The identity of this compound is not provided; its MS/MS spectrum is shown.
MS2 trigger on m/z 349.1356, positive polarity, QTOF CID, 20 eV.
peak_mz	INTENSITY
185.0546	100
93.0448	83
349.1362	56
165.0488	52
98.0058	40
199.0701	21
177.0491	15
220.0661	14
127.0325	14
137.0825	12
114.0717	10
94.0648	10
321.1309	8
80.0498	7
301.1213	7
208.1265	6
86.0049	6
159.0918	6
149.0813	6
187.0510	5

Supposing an [M+H]+ ion, M works out to 349.1356 - 1.0073 = 348.1283 Da.
Accurate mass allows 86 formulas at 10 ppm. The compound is C14H17FN8S (+0.7 ppm, 10 rings plus double bonds).
Explaining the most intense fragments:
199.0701 C9H12FN2S+, loss of C5H6N6
185.0546 C8H10FN2S+, loss of C6H8N6
177.0491 C9H9N2S+, loss of C5H9FN6
165.0488 C8H9N2S+, loss of C6H9FN6
98.0058 C4H4NS+, loss of C10H14FN7
Rough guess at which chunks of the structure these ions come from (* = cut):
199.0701 *CC1CC(F)CN1Cc1nccs1
185.0546 *C1CC(F)CN1Cc1nccs1
177.0491 *CC1CC(*)CN1Cc1nccs1
165.0488 *C1CC(*)N(Cc2nccs2)C1
Structure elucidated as CN(CC1CC(F)CN1Cc1nccs1)c1ccc2nnnn2n1; its formula is C14H17FN8S.
